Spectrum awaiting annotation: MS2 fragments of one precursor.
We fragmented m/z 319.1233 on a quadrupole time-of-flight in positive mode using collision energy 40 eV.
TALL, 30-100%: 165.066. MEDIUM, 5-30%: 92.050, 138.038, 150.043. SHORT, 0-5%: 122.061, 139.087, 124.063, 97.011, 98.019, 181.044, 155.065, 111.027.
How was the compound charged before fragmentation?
[M+H]+
What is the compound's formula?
C15H18N4O2S
Proposed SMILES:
COc1ccc(C)nc1NC(=O)NCc1nc(C2CC2)cs1
